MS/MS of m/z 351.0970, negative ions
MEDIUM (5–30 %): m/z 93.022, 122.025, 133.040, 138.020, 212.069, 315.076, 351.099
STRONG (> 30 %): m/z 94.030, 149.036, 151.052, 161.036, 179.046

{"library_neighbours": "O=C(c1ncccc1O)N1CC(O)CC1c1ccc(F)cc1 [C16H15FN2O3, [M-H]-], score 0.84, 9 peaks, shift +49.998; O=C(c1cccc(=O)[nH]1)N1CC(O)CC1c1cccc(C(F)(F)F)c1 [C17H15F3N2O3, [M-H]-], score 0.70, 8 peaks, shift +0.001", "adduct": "[M-H]-", "neutral_mass": "352.1035", "candidate_formulas": "C17H15F3N2O3 (+2.3 ppm), C14H22ClF5S (-2.3 ppm), C16H26Cl2O2S (+3.5 ppm), C20H14F2N2O2 (+5.5 ppm); 106 CHNOPSFCl formulas within 10 ppm", "formula": "C17H15F3N2O3", "groups": "amide; alcohol; benzene ring; pyridine; pyrrolidine; trifluoromethyl", "smiles": "O=C(c1ncccc1O)N1CC(O)CC1c1ccc(C(F)(F)F)cc1", "instrument": "Bruker timsTOF Pro 2", "collision_energy": "40 eV", "ccs": "176.9"}
